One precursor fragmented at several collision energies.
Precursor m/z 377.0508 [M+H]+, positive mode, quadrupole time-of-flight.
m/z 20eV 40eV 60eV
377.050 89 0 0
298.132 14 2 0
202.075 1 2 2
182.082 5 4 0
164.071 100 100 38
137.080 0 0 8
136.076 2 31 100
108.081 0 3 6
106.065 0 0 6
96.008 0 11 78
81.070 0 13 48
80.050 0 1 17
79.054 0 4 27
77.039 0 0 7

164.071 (C9H10NO2+) dominates at low energy and 136.076 (C8H10NO+) at high energy.
- Write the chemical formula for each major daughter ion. 298.132 C17H18N2O3+; 164.071 C9H10NO2+; 136.076 C8H10NO+; 96.008 C4H2NO2+; 80.050 C5H6N+; 79.054 C6H7+
- Empirical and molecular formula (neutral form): C17H17BrN2O3
- Structure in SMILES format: O=C(c1coc(C2CCCC2)n1)N1CCOc2ccc(Br)cc21
